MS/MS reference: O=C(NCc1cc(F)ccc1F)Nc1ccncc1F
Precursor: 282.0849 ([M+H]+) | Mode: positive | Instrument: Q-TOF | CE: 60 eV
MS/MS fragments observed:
over 30%: 113.0518
5 to 30%: 96.0252; 86.0402; 93.0452 [C5H5N2+]; 127.0364
up to 5%: 72.0248; 139.0314 [C6H4FN2O+]
